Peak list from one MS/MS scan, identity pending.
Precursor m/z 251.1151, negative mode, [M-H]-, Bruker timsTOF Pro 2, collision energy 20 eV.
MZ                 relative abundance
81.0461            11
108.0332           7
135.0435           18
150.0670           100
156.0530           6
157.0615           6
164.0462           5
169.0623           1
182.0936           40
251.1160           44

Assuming [M-H]-, subtracting the adduct gives 251.1151 + 1.0073 = 252.1224 Da for the neutral.
With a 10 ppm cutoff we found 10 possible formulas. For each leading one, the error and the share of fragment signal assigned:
C11H16N4O3 +0.5 ppm, 100%
C9H18F2N4S +1.4 ppm, 36%
C6H17ClN8O +3.9 ppm, 40%
C9H21N2O4P -6.0 ppm, 32%
C9H13FN8 -9.3 ppm, 70%
m/z 182.0936 unexplained by C9H13FN8; explained by C11H16N4O3 as C8H12N3O2-.
Fragment-based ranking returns C11H16N4O3; error = +0.5 ppm, RDBE = 6.
Key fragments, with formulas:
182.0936 C8H12N3O2-, loss of C3H3NO
164.0462 C7H6N3O2-, loss of C4H9NO
157.0615 C6H9N2O3-, loss of C5H6N2
156.0530 C6H8N2O3-, loss of C5H7N2
150.0670 C7H8N3O-, loss of C4H7NO2
108.0332 C5H4N2O-, loss of C6H11N2O2
81.0461 C4H5N2-, loss of C7H10N2O3
ID: COCCN1CN(C(=O)c2cc(C)n[nH]2)CC1=O  FORMULA: C11H16N4O3
